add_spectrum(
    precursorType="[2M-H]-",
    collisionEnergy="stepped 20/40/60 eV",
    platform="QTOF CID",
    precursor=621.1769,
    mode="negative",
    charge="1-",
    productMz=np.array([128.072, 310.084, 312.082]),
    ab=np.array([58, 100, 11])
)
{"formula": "C15H18ClNO4", "smiles": "COc1ccc(Cl)cc1CC(=O)N1CCC(C)(C(=O)O)C1", "name": "1-[2-(5-chloro-2-methoxyphenyl)acetyl]-3-methylpyrrolidine-3-carboxylic acid"}
